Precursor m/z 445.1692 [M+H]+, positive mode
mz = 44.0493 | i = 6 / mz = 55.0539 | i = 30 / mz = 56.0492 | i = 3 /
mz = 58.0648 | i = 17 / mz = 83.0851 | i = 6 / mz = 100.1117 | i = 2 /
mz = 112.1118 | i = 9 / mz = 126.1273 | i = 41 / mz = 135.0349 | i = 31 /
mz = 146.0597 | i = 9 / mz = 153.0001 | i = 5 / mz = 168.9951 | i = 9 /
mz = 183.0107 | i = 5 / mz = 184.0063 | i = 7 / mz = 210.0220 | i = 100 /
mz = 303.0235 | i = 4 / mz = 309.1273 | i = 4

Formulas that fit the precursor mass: C18H24N10S2 (-1.7 ppm), C22H25FN4O3S (-2.7 ppm), C14H26F2N6O6S (+3.7 ppm), C21H32O6S2 (-4.7 ppm); 113 CHNOPSFCl formulas within 5 ppm
Give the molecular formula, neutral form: C22H25FN4O3S
Which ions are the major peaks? 153.0001 C7H5O2S+, 135.0349 C7H4FN2+, 126.1273 C8H16N+, 112.1118 C7H14N+, 83.0851 C6H11+, 58.0648 C3H8N+, 55.0539 C4H7+, 44.0493 C2H6N+
Neutral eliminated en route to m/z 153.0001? C15H21FN4O
Total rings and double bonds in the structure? 12
Tentative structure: CC1CCCCN1CCNS(=O)(=O)c1ccccc1-c1nc(-c2ccc(F)cc2)no1
Common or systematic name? 2-[3-(4-FLUOROPHENYL)-1,2,4-OXADIAZOL-5-YL]-N-[2-(2-METHYLPIPERIDIN-1-YL)ETHYL]BENZENE-1-SULFONAMIDE
MS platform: Orbitrap ID-X
Collision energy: NCE 60%
